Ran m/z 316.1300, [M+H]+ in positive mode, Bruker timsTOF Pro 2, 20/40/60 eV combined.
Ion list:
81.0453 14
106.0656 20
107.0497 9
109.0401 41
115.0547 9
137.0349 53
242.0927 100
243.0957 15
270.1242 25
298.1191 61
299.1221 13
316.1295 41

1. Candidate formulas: C16H17N3O4 (+2.6 ppm), C14H22NO5P (-2.7 ppm), C14H22FN3S2 (-3.8 ppm), C10H18N7O3P (+5.9 ppm), C17H18FN3S (+6.9 ppm); 43 CHNOPSFCl formulas within 10 ppm
2. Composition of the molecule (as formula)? C16H17N3O4
3. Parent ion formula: C16H18N3O4+
4. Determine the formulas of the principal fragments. 298.1191 C16H16N3O3+, 270.1242 C15H16N3O2+, 242.0927 C13H12N3O2+, 137.0349 C6H5N2O2+, 109.0401 C5H5N2O+
5. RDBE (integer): 10
6. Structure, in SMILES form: COc1ccc(C(=O)Nc2ccc(CC(C)C(=O)O)cc2)nn1
